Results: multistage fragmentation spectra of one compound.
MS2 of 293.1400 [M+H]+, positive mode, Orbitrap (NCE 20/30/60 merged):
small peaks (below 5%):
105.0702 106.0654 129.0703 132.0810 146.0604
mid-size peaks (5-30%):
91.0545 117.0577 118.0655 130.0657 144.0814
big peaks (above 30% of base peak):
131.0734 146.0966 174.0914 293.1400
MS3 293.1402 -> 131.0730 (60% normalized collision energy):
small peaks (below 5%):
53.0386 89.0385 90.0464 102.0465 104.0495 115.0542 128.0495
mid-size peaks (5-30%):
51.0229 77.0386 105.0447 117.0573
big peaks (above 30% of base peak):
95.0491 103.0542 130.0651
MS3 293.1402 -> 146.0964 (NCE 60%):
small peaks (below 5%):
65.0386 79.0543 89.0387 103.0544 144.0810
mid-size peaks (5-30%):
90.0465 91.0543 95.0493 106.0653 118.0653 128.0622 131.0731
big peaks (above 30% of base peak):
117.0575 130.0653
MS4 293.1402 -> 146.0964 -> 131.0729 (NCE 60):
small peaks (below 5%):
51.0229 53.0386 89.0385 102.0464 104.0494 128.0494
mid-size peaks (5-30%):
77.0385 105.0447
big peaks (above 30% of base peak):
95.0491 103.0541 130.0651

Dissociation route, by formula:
C17H17N4O+ -(C8H8N3O)-> C9H9N+
C17H17N4O+ -(C7H5N3O)-> C10H12N+ -(CH3)-> C9H9N+
- Based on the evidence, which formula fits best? C17H16N4O
- Assigned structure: O=C(Cn1nnc2ccccc21)N1c2ccccc2CC1C
